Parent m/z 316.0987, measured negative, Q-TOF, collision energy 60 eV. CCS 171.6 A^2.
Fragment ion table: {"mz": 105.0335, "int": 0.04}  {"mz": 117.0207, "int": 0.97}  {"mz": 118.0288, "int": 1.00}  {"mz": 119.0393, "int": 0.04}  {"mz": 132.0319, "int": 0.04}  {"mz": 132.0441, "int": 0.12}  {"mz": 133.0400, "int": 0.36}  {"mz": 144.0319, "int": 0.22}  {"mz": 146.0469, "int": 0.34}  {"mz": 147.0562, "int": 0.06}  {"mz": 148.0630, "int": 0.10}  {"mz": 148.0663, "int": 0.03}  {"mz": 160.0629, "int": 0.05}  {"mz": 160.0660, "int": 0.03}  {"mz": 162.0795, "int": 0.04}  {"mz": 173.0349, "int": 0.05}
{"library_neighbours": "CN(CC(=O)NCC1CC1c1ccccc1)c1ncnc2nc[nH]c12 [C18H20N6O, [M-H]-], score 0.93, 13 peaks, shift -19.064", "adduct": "[M-H]-", "formula": "C13H15N7OS", "rdbe": "10", "groups": "amide; imidazole; thiazole; pyrimidine", "smiles": "Cc1nc(CNC(=O)CN(C)c2ncnc3nc[nH]c23)cs1"}
